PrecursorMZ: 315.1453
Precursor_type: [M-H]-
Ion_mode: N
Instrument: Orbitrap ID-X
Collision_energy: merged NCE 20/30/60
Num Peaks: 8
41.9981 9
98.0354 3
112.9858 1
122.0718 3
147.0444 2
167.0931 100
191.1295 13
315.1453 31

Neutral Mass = 316.1535
Precursor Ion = C16H19N4O3-
Fragments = 167.0931 C7H11N4O-, 41.9981 CNO-
Diagnostic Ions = 41.9981 = cyanate
Formula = C16H20N4O3
Rdbe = 9
Groups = amide; phenol; benzene ring; piperidine
Smiles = Cc1ccc(CC(=O)N2CCCC(c3n[nH]c(=O)[nH]3)C2)cc1O
